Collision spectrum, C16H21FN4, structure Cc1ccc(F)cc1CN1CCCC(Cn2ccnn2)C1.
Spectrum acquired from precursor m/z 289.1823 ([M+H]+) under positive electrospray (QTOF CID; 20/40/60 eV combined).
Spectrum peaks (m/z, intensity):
# S, >30%
123.0613; 289.1830
# M, 5-30%
98.0972; 103.0551; 77.0395; 178.1036; 220.1503
# W, <5%
206.1346
